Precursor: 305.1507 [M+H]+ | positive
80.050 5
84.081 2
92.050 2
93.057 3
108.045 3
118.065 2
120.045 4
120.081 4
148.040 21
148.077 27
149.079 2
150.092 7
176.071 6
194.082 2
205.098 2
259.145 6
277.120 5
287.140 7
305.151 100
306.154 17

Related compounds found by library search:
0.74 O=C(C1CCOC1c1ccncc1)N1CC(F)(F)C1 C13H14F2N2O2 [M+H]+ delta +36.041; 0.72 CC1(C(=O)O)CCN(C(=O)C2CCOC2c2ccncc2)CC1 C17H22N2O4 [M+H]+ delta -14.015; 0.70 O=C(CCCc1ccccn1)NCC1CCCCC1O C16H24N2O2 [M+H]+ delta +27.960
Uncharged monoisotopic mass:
304.1423
Formulas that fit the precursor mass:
C19H19F3 (-1.5 ppm), C16H26ClFS (+2.1 ppm), C16H20N2O4 (+3.7 ppm), C16H20F4O (-5.3 ppm), C13H21F5O2 (-9.0 ppm); 31 CHNOPSFCl formulas within 10 ppm
What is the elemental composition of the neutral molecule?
C16H20N2O4
What's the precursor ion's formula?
C16H21N2O4+
Enter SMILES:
O=C(NCC1(C(=O)O)CCC1)C1CCOC1c1ccncc1
Instrument:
Bruker timsTOF Pro 2
CE:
stepped 20/40/60 eV
Collision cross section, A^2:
175.4
